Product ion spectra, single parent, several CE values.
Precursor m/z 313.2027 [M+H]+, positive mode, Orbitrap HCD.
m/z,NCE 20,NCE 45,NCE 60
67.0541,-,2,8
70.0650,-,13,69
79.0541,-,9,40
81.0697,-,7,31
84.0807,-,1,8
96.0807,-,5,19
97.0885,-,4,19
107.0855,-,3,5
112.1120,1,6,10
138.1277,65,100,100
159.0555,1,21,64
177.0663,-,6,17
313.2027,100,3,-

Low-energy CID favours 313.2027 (C18H25N4O+), whereas high-energy CID favours 138.1277 (C9H16N+).
1. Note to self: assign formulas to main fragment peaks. 159.0555 C9H7N2O+; 138.1277 C9H16N+; 97.0885 C6H11N+; 96.0807 C6H10N+; 81.0697 C6H9+; 79.0541 C6H7+; 70.0650 C4H8N+
2. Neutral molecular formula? C18H24N4O
3. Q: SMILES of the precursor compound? C12CCCC(CC(NC(=O)c3nn(C)c4ccccc34)C1)N2C
